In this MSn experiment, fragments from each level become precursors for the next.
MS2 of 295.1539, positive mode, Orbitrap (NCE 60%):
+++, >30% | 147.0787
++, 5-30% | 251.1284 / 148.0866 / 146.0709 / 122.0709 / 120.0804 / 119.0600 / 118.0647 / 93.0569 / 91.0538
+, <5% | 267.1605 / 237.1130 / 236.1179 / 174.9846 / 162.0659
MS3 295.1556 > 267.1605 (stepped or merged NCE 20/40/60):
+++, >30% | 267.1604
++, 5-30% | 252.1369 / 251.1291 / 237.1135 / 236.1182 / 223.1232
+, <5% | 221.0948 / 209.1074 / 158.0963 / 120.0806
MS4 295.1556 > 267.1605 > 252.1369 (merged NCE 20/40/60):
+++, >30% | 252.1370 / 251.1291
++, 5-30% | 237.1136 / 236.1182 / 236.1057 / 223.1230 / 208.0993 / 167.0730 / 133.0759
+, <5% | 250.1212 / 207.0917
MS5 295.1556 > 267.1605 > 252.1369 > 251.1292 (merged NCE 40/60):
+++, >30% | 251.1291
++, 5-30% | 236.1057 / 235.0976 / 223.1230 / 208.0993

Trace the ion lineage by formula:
C17H19N4O+ -(CO)-> C16H19N4+ -(CH3)-> C15H16N4+ -(H)-> C15H15N4+
Adduct	[M+H]+
Formula	C17H18N4O
Smiles	Cc1cccc(N(C)C(=O)c2cc(C)nc3n[nH]c(C)c23)c1
